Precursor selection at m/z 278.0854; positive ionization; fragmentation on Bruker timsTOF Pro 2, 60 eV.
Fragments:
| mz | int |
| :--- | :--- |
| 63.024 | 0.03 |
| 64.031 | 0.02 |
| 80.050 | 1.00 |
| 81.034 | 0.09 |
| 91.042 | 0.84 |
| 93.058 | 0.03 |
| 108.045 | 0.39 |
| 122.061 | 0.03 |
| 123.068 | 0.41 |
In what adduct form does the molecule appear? [M+H]+
Anyone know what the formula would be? C14H15NO3S
Precursor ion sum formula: C14H16NO3S+
Proposed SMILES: C(c1cccc(OC)n1)S(=O)c1cccc(OC)c1
